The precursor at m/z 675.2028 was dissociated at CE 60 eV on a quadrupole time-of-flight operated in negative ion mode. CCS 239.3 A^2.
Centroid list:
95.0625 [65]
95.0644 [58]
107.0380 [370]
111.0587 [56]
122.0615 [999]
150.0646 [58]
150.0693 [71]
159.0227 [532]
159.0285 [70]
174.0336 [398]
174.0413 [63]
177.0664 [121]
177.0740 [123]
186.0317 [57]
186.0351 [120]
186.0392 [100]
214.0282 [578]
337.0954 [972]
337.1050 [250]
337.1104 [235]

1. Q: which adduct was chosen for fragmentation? [2M-H]-
2. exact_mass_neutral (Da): 338.1049
3. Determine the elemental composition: C14H18N4O4S
4. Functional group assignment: amide; methoxy; sulfonamide; benzene ring; imidazole
5. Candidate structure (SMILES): COc1cccc(NC(=O)CNS(=O)(=O)c2cn(C)c(C)n2)c1
